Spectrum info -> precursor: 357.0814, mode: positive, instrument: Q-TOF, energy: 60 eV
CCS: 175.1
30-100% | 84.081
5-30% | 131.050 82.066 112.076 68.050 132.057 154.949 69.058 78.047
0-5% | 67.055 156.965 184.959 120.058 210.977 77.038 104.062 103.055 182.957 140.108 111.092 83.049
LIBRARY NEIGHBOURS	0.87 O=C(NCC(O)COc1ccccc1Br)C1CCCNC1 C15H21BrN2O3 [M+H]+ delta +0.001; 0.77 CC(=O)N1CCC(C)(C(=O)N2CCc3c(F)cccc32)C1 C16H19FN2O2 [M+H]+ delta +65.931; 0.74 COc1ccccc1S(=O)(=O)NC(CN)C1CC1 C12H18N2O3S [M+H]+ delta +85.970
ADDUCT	[M+H]+
FORMULA	C15H21BrN2O3
FRAGMENTS	131.050 C9H7O+, 112.076 C6H10NO+, 84.081 C5H10N+, 82.066 C5H8N+, 68.050 C4H6N+
NAME	N-[3-(2-bromophenoxy)-2-hydroxypropyl]-3-methylpyrrolidine-3-carboxamide
SMILES	CC1(C(=O)NCC(O)COc2ccccc2Br)CCNC1
